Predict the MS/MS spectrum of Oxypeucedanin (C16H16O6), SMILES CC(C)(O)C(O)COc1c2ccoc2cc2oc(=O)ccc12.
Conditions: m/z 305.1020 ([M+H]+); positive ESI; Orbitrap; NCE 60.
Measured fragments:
Mass	57.0696	59.0489	91.0539	119.0489	131.0489	147.0439	159.0439	203.0339
norm. int.	10	37	14	10	35	100	30	89
assignment	C4H9+	C3H7O+	-	-	-	-	C10H7O2+	C11H7O4+
